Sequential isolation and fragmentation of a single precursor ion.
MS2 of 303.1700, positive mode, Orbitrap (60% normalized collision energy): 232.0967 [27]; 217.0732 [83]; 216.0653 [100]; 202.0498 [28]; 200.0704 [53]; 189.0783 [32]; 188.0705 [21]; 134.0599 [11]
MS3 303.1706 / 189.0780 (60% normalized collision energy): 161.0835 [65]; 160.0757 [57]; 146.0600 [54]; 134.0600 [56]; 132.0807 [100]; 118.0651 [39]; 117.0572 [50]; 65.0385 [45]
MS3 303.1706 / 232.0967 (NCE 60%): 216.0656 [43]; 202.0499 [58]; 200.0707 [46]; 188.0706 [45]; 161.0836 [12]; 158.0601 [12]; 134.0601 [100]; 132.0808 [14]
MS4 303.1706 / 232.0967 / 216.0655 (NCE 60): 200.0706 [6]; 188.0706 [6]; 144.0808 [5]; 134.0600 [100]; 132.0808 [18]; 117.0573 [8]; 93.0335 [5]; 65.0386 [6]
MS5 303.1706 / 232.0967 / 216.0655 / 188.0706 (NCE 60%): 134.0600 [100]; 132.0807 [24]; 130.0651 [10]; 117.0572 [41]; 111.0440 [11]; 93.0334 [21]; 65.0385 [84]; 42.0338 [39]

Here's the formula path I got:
C17H23N2O3+, minus C6H12NO gives C11H11NO2+
C17H23N2O3+, minus C4H9N gives C13H14NO3+, minus CH4 gives C12H10NO3+, minus CO gives C11H10NO2+
Determine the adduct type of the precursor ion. [M+H]+
Which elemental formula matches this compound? C17H22N2O3
Candidate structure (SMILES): COc1ccc(OC)c2c(=O)c(CN3CCCC3)c(C)[nH]c12
